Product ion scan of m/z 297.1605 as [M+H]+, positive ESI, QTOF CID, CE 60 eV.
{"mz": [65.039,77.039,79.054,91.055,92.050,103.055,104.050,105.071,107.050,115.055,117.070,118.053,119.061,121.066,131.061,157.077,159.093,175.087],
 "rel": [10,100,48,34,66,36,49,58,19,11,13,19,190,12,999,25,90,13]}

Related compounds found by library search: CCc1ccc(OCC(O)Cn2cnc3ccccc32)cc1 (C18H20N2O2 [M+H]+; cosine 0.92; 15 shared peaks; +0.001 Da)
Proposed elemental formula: C18H20N2O2
Any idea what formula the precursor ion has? C18H21N2O2+
Fragment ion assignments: 131.061 C8H7N2+, 119.061 C7H7N2+, 77.039 C6H5+
Mass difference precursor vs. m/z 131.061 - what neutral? C10H14O2
Characteristic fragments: 77.039 = phenyl
Top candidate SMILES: Cc1ccc(C)c(OCC(O)Cn2cnc3ccccc32)c1
